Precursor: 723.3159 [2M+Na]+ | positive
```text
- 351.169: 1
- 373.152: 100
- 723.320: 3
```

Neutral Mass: 350.1630
Formula: C21H22N2O3
Fragments: 373.152 C21H22N2NaO3+
Instrument: Bruker timsTOF Pro 2
Collision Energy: 20 eV
Ccs: 256.3
